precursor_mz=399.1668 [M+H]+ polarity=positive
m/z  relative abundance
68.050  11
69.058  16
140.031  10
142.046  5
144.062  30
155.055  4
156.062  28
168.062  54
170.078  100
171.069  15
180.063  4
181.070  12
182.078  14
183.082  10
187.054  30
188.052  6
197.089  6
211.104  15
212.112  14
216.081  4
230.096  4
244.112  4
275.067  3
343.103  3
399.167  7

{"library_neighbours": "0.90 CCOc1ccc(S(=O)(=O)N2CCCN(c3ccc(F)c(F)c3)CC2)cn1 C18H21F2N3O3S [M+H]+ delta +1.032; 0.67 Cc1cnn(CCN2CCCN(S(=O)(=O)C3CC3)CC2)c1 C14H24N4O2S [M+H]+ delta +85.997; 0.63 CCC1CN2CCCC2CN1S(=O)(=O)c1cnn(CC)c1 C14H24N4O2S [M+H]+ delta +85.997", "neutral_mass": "398.1588", "candidate_formulas": "C18H24F2N4O2S (+1.8 ppm), C19H25F2N2O3P (+6.1 ppm), C14H27ClN4O7 (+6.8 ppm); 123 CHNOPSFCl formulas within 10 ppm", "formula": "C18H24F2N4O2S", "fragments": "211.104 C11H13F2N2+; 182.078 C10H10F2N+; 170.078 C9H10F2N+; 168.062 C9H8F2N+; 156.062 C8H8F2N+; 144.062 C7H8F2N+; 69.058 C4H7N+; 68.050 C4H6N+", "groups": "aniline nitrogen, sulfonamide, benzene ring, imidazole, aryl fluoride", "smiles": "CC(C)Cn1cnc(S(=O)(=O)N2CCCN(c3ccc(F)c(F)c3)CC2)c1", "instrument": "Bruker timsTOF Pro 2", "collision_energy": "40 eV", "ccs": "190.8"}
